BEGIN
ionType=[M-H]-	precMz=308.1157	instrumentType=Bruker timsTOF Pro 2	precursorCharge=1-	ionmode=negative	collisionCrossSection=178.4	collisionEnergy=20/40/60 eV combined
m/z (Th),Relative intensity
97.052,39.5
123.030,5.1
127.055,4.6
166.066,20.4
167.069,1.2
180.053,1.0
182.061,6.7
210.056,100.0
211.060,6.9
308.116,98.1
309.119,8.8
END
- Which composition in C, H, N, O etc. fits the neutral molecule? C16H15N5O2
- SMILES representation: Cc1nc(NC(=O)CNC(=O)c2ccc3ccccc3c2)n[nH]1
